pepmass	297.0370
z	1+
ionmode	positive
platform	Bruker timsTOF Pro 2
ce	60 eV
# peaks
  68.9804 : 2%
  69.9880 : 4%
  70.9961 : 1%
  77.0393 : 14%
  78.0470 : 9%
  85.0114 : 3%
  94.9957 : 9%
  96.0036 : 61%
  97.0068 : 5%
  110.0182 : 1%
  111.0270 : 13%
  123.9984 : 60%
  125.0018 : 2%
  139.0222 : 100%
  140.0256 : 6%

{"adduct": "[M+H]+", "formula": "C12H12N2O3S2", "name": "2-{[(5-ethylthiophen-2-yl)formamido]methyl}-1,3-thiazole-4-carboxylic acid", "smiles": "CCc1ccc(C(=O)NCc2nc(C(=O)O)cs2)s1"}
